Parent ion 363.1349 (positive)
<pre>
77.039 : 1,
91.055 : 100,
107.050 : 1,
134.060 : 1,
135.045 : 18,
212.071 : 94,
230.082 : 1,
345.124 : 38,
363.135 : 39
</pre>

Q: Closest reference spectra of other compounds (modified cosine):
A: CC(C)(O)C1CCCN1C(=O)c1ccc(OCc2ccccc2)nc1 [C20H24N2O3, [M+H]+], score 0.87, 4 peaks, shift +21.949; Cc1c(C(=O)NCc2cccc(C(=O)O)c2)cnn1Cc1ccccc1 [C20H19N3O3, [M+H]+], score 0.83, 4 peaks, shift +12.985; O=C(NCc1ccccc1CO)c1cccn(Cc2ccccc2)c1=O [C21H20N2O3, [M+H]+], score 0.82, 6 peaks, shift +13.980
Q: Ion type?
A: [M+H]+
Q: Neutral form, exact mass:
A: 362.1267
Q: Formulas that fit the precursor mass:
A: C18H25ClF2OS (-1.8 ppm), C21H18N2O4 (+2.7 ppm), C18H28ClFS2 (-7.9 ppm); 106 CHNOPSFCl formulas within 10 ppm
Q: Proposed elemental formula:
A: C21H18N2O4
Q: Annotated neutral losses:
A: H2O (water) to 345.124
Q: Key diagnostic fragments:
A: 91.055 = benzyl/tropylium
Q: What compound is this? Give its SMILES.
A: O=C(O)c1cccc(CNC(=O)c2cccn(Cc3ccccc3)c2=O)c1
Q: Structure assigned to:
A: 3-{[(1-benzyl-2-oxo-1,2-dihydropyridin-3-yl)formamido]methyl}benzoic acid
Q: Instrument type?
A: Bruker timsTOF Pro 2
Q: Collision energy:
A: stepped 20/40/60 eV
Q: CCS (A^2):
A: 192.6
